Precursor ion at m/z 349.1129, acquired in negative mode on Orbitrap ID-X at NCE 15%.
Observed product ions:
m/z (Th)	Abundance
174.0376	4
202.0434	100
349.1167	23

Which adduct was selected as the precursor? [M-H]-. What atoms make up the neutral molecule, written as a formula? C19H18N4OS.
